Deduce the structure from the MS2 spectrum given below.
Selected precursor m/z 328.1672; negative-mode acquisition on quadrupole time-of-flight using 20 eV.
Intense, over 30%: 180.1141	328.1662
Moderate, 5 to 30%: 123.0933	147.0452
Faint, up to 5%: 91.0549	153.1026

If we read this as [M-H]-, the neutral should be 328.1672 + 1.0073 = 329.1745 Da.
Formula: C18H23N3O3, +1.6 ppm, RDBE 9 (one of 35 candidates at 10 ppm).
Subformula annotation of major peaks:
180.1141 C9H14N3O-, loss of C9H8O2
147.0452 C9H7O2-, loss of C9H15N3O
123.0933 C7H11N2-, loss of C11H11NO3
We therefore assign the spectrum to CN(C(=O)c1cnn(C(C)(C)C)c1)C(Cc1ccccc1)C(=O)O, a compound of formula C18H23N3O3.
Can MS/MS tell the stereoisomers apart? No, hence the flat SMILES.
